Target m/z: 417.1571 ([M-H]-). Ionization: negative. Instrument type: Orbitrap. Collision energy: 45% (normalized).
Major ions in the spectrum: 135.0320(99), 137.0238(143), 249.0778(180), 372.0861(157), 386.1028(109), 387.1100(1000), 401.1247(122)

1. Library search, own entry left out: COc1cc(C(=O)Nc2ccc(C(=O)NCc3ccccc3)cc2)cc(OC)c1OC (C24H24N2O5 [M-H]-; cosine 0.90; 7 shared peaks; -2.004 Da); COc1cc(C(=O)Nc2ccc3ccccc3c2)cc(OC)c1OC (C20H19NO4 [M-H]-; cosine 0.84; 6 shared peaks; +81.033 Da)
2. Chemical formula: C23H22N4O4
3. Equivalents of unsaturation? 15
4. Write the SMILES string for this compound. COc1cc(C(=O)Nc2ccc(-c3cn4ccc(C)nc4n3)cc2)cc(OC)c1OC
